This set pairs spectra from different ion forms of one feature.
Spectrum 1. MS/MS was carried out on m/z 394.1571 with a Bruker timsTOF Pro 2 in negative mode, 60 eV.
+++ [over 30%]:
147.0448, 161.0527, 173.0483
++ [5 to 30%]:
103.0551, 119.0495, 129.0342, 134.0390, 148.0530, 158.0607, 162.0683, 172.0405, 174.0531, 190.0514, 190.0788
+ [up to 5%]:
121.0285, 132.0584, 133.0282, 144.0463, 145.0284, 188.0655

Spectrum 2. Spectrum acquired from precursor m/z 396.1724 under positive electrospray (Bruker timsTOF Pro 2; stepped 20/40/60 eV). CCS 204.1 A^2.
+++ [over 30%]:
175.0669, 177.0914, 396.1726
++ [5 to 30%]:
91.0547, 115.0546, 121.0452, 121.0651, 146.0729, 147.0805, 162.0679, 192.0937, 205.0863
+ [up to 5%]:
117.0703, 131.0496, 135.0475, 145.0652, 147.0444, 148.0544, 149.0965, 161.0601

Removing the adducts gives 395.1644 from 394.1571 as [M-H]-, 395.1651 from 396.1724 as [M+H]+.
Question: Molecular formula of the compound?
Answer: C22H22FN3O3
Question: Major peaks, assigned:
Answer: from the [M+H]+ precursor, 192.0937 C10H11FN3+, 177.0914 C11H13O2+, 175.0669 C10H8FN2+, 121.0651 C8H9O+, 91.0547 C7H7+
Question: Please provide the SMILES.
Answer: COc1ccc(OC)c(C2CC2C(=O)NCc2nc(-c3ccc(F)cc3)c[nH]2)c1
Question: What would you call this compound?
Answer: 2-(2,5-dimethoxyphenyl)-N-{[4-(4-fluorophenyl)-1H-imidazol-2-yl]methyl}cyclopropane-1-carboxamide
